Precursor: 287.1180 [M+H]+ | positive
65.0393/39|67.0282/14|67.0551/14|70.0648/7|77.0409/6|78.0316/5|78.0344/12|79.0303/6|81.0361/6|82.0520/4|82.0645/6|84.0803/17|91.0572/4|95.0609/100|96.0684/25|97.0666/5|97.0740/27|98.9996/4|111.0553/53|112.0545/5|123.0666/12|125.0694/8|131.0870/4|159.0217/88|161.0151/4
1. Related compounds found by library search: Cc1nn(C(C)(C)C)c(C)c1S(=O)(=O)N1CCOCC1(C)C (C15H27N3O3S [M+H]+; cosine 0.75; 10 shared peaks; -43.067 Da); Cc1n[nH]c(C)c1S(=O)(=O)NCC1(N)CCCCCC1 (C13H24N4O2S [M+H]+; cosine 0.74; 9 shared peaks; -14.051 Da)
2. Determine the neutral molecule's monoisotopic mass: 286.1100
3. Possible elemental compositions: C11H18N4O3S (+2.7 ppm), C10H21Cl2FN4 (-7.0 ppm), C13H19ClN2O3 (+8.1 ppm), C8H22N4O3S2 (-9.1 ppm); 32 CHNOPSFCl formulas within 10 ppm
4. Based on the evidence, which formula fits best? C11H18N4O3S
5. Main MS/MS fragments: 159.0217 C5H7N2O2S+, 111.0553 C5H7N2O+, 96.0684 C5H8N2+, 95.0609 C5H7N2+, 67.0282 C3H3N2+
6. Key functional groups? amide; sulfonamide; pyrazole
7. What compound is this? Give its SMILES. Cc1n[nH]c(C)c1S(=O)(=O)N(C)CC(=O)NC1CC1
8. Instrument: Bruker timsTOF Pro 2
9. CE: 60 eV
10. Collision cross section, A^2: 163.3
